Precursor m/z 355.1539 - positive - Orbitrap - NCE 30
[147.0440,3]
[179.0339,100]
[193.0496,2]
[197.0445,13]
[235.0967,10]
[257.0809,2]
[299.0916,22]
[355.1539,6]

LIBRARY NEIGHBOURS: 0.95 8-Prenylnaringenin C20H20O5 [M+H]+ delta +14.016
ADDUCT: [M+H]+
NEUTRAL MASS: 354.1467
FORMULA: C21H22O5
FRAGMENTS: 299.0916 C17H15O5+, 235.0967 C13H15O4+, 179.0339 C9H7O4+
NEUTRAL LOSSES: C4H8 (butene) to 299.0916
RDBE: 11
NP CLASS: Shikimates and Phenylpropanoids > Flavonoids > Flavanones
GROUPS: ketone, phenol, methoxy, benzene ring, prenyl
SMILES: COc1cc(O)c(CC=C(C)C)c2c1C(=O)CC(c1ccc(O)cc1)O2
NAME: Isoxanthohumol(Sophora)
MAIN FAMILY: Cannabaceae
